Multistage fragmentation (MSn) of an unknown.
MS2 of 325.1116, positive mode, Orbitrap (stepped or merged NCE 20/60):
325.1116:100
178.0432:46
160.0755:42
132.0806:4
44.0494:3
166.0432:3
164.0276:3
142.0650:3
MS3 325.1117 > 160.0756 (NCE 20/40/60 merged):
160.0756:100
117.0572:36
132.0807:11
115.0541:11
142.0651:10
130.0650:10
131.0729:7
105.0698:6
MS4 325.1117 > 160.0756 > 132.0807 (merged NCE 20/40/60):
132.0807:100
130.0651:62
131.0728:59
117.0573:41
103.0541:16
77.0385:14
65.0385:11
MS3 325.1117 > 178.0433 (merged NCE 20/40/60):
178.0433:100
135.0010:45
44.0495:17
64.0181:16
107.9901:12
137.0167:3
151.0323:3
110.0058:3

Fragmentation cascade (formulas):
C17H17N4OS+ -(C7H7N3S)-> C10H10NO+ -(CO)-> C9H10N+
C17H17N4OS+ -(C9H9NO)-> C8H8N3S+
Q: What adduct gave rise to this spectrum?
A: [M+H]+
Q: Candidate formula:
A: C17H16N4OS
Q: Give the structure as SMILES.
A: O=c1cccc2n1CC1CC2CN(c2ncnc3ccsc23)C1
